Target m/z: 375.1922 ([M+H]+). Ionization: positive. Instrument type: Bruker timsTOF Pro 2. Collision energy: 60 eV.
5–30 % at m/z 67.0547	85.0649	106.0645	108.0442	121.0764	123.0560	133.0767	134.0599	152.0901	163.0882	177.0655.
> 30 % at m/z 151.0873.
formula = C20H26N2O5
name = N-[4-(oxane-4-carbonyl)-3,4-dihydro-2H-1,4-benzoxazin-8-yl]oxane-4-carboxamide
smiles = O=C(Nc1cccc2c1OCCN2C(=O)C1CCOCC1)C1CCOCC1
